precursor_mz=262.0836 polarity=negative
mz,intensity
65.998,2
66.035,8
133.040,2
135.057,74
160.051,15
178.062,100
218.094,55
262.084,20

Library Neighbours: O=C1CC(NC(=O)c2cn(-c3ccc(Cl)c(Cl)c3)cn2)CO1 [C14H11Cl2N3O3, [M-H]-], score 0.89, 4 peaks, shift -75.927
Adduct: [M-H]-
Neutral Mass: 263.0906
Candidate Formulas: C12H13N3O4 (+1.0 ppm), C10H15F2N3OS (+1.9 ppm), C11H18ClNO4 (-5.9 ppm), C12H16ClF2NO (+7.7 ppm); 20 CHNOPSFCl formulas within 10 ppm
Formula: C12H13N3O4
Fragments: 218.094 C11H12N3O2-, 178.062 C8H8N3O2-, 160.051 C8H6N3O-, 135.057 C7H7N2O-, 66.035 C4H4N-
Neutral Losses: CO2 (carbon dioxide) to 218.094
Smiles: O=C1CC(NC(=O)c2cc(=O)[nH]c(C3CC3)n2)CO1
Name: 2-cyclopropyl-6-oxo-N-[(3S)-5-oxooxolan-3-yl]-1,6-dihydropyrimidine-4-carboxamide
Instrument: Bruker timsTOF Pro 2
Collision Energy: stepped 20/40/60 eV
Ccs: 164.3
